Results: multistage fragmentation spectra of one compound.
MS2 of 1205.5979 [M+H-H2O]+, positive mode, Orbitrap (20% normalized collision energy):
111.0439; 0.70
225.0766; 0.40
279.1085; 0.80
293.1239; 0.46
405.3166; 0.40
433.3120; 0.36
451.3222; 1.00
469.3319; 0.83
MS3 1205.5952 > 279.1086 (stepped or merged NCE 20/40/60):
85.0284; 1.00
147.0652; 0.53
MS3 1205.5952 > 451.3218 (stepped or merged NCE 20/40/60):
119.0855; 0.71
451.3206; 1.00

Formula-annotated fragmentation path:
C58H93O26+ -(C47H74O18)-> C11H19O8+
- Molecular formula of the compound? C58H94O27
- Based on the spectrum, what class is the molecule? Lipids and lipid-like molecules > Prenol lipids > Terpene glycosides
- Molecular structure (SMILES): CC1OC(OC2C(O)COC(OC3C(C)OC(OC4C(OC(=O)C56CCC(C)(C)CC5C5=CCC7C8(C)CC(O)C(OC9OC(CO)C(O)C(O)C9O)C(C)(CO)C8C(O)CC7(C)C5(C)CC6)OCC(O)C4O)C(O)C3O)C2O)C(O)C(O)C1O
- Assigned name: Mi-saponin A
- Organisms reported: Madhuca longifolia, Mimusops elengi, Argania spinosa, Mimusops laurifolia
